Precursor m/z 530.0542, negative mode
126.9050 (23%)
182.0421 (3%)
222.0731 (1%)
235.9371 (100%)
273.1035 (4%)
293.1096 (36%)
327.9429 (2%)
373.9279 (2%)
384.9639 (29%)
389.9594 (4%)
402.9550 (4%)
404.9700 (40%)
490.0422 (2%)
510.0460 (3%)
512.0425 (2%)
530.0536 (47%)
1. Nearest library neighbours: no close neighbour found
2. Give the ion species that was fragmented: [M-H]-
3. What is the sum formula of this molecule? C21H21F3IN3O2
4. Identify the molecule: Cobimetinib
5. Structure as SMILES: O=C(c1ccc(F)c(F)c1Nc1ccc(I)cc1F)N1CC(O)(C2CCCCN2)C1
6. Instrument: Orbitrap ID-X
7. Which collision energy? NCE 20
